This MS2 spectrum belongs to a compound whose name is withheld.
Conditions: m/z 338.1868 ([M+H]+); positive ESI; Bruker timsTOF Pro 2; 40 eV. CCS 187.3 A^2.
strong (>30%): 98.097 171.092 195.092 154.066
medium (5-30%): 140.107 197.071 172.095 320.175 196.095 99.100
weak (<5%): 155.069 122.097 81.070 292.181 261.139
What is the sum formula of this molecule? C20H23N3O2. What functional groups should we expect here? amide, benzene ring, pyridine. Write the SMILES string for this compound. CC(=O)NC1(C(=O)Nc2ccc(-c3ccccc3)cn2)CCCCC1.
